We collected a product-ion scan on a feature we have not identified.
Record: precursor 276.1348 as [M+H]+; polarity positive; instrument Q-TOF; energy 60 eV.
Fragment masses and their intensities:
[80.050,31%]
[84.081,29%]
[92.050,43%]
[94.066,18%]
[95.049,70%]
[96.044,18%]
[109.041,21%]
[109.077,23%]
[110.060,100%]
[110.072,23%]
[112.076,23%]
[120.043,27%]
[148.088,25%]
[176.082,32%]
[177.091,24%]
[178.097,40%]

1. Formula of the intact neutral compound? C14H17N3O3
2. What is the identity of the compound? 5-[3-(2,5-dimethylfuran-3-yl)-1,2,4-oxadiazol-5-yl]-5-methylpiperidin-2-one
3. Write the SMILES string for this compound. Cc1cc(-c2noc(C3(C)CCC(=O)NC3)n2)c(C)o1
